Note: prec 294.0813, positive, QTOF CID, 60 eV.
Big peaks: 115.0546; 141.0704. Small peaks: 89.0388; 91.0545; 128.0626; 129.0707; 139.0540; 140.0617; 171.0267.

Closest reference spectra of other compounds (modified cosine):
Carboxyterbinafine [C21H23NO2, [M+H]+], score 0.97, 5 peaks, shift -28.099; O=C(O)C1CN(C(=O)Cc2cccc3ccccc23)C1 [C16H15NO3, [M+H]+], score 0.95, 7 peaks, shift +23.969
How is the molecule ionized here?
[M+H]+
Elemental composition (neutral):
C15H11N5S
Predicted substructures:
thioether, benzene ring
Translate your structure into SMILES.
c1ccc2c(CSc3ccc4nnnn4n3)cccc2c1
Can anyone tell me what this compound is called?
6-{[(naphthalen-1-yl)methyl]sulfanyl}-[1,2,3,4]tetrazolo[1,5-b]pyridazine
